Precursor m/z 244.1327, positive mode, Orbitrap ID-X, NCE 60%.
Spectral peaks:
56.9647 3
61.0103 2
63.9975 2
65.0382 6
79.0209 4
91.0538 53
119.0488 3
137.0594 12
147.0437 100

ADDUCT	[M+H-H2O]+
FORMULA	C15H19NO3
GROUPS	amide, alcohol, benzene ring, piperidine
SMILES	CC1(O)CCCN(C(=O)c2ccc3c(c2)CCO3)C1
